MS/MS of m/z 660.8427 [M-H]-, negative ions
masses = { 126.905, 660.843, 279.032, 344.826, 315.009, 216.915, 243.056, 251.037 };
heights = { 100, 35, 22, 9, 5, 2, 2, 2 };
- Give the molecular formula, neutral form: C22H14Cl2I2N2O2
- Fragment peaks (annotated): 344.826 C6H3I2O-; 315.009 C16H9Cl2N2O-; 279.032 C16H8ClN2O-; 126.905 I-
- Diagnostic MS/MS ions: 126.905 = iodide
- Resolved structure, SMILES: Cc1cc(C(C#N)c2ccc(Cl)cc2)c(Cl)cc1NC(=O)c1cc(I)cc(I)c1O
- Proposed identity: Closantel
- Which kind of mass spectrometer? Orbitrap ID-X, MSn scans merged into one pseudo-MS2
- CE: stepped or merged NCE 20/40/45/60
